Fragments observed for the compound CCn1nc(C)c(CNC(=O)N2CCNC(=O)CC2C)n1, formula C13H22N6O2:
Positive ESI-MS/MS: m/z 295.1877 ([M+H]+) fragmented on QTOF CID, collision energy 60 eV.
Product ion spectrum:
data = [(96.0560, 100), (113.0716, 73), (124.0876, 60), (86.0607, 50), (87.0558, 9), (87.0920, 8), (112.0766, 8), (71.0609, 7), (70.0654, 4), (70.0296, 3), (69.0339, 2)]
CCS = 164.3
